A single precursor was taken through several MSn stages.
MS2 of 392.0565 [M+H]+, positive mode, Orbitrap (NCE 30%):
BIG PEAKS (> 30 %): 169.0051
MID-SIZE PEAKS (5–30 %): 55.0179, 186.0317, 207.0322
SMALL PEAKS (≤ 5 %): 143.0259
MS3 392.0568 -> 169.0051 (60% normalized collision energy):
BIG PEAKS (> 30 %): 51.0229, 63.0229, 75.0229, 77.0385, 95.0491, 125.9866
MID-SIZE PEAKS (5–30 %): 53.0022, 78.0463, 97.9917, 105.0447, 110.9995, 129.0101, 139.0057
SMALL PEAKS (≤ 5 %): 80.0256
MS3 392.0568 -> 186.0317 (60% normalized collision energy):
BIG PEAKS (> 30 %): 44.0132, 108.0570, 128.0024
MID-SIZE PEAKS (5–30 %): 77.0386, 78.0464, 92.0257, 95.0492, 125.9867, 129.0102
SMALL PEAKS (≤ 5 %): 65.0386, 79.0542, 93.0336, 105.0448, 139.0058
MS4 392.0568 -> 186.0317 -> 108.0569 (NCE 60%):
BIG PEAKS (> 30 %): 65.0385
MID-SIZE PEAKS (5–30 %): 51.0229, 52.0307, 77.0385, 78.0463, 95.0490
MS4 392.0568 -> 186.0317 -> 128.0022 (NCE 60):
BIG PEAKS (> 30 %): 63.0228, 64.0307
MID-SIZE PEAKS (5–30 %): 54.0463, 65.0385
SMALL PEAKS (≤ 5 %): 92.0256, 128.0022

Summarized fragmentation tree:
C18H16Cl2N3O3+ -(C10H10ClN3O)-> C8H6ClO2+
C18H16Cl2N3O3+ -(C10H7ClN2O)-> C8H9ClNO2+ -(CHClNO)-> C7H8O+
C18H16Cl2N3O3+ -(C10H7ClN2O)-> C8H9ClNO2+ -(C2H4NO)-> C6H5ClO+
State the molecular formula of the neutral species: C18H15Cl2N3O3
Deduced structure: COc1cc(C(=O)NCCc2nc(-c3cccc(Cl)c3)no2)ccc1Cl
Common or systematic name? 4-chloro-N-{2-[3-(3-chlorophenyl)-1,2,4-oxadiazol-5-yl]ethyl}-3-methoxybenzamide
